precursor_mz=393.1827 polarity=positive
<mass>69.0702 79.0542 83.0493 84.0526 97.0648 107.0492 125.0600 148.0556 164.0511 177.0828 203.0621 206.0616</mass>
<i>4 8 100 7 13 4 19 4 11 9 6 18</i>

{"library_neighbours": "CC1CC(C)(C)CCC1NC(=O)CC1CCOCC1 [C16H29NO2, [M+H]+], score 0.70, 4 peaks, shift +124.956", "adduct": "[M+H]+", "formula": "C20H25FN2O5", "name": "2-[2-(3-ethoxyoxan-4-yl)acetamido]-3-(6-fluoro-1H-indol-3-yl)propanoic acid", "smiles": "C1COCC(OCC)C1CC(=O)NC(Cc1c[nH]c2cc(F)ccc12)C(=O)O", "instrument": "Bruker timsTOF Pro 2", "collision_energy": "40 eV", "ccs": "189.4"}
